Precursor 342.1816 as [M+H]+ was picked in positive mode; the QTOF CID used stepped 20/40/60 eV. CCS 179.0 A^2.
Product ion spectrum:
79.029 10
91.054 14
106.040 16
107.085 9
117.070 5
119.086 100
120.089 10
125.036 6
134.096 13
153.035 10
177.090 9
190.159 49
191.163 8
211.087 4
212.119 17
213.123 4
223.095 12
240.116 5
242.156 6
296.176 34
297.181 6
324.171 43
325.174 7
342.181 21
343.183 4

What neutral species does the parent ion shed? H2O (water) to 324.171
MolecularFormula: C19H23N3O3
Give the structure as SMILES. O=C(O)c1cnc(C(=O)N(Cc2c(C)cccc2C)CC(C)C)cn1
